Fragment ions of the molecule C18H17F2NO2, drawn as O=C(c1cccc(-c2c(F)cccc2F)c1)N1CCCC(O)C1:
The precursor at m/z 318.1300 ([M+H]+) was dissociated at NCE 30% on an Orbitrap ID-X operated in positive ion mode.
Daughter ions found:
<pre>
217.0461=100
84.0805=10
300.1199=4
318.1307=3
</pre>
